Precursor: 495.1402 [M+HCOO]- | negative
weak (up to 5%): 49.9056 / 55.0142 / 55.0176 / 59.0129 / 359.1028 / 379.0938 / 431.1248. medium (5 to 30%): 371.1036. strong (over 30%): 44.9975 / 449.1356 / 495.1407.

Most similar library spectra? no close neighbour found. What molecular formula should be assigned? C23H27ClO7. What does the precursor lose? CH2O2 (formic acid from the adduct) to 449.1356. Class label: Organooxygen compounds / Carbohydrates and carbohydrate conjugates. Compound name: Empagliflozin. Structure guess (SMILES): OCC1OC(c2ccc(Cl)c(Cc3ccc(OC4CCOC4)cc3)c2)C(O)C(O)C1O. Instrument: Orbitrap ID-X. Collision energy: 15% (normalized).
